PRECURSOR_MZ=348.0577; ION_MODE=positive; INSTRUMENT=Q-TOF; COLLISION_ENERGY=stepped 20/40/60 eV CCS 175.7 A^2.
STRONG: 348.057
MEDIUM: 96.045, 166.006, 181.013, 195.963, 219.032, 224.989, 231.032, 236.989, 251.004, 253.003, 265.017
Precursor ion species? [M+H]+. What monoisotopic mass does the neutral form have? 347.0495. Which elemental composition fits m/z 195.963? C8H3ClNOS+. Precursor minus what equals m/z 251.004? C5H7NO. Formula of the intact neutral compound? C16H14ClN3O2S. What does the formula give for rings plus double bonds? 11. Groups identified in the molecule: thioether, benzene ring, pyrimidine, aryl chloride. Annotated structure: C=CCn1c(SCc2cc(C)on2)nc2cc(Cl)ccc2c1=O.
